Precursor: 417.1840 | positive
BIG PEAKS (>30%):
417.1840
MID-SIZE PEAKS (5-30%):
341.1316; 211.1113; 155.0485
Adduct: [M+H]+
Formula: C22H28N2O4S
Fragments: 341.1316 C19H21N2O2S+
Rdbe: 10
Smiles: C12=NC(C)=C(C(=O)OCCOC)C(c3ccc(C(C)(C)C)cc3)N1C(=O)C(C)S2
Instrument: Orbitrap ID-X
Collision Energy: NCE 20%
